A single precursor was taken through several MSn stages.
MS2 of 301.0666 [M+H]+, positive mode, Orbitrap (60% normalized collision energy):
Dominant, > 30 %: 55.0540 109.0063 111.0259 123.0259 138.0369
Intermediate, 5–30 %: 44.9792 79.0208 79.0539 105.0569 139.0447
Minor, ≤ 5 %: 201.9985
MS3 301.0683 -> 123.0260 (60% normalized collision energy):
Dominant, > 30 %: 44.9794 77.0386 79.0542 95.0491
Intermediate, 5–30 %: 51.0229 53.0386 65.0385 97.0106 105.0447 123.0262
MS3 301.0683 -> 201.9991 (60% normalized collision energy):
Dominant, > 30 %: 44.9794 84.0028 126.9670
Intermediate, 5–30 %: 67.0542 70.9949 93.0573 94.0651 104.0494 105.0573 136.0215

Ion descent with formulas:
C12H17N2O3S2+ -(C5H10N2O3S)-> C7H7S+
C12H17N2O3S2+ -(C5H9NO)-> C7H8NO2S2+
- Formula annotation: C12H16N2O3S2
- Inferred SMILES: O=C(CC1CC1)NS(=O)(=O)N1CCc2sccc2C1
